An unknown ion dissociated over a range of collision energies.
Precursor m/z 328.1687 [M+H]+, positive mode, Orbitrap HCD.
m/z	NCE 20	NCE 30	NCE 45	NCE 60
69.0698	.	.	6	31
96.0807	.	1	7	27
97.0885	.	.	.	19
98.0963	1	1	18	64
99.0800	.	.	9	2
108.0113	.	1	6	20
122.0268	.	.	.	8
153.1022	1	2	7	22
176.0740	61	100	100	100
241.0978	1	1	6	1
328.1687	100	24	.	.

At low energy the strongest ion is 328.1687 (C15H26N3O3S+), but at high energy 176.0740 (C7H14NO2S+) outgrows it.
FORMULA	C15H25N3O3S
SMILES	CC(C)(C)c1ccc(=O)n(CC2CCN(S(C)(=O)=O)CC2)n1
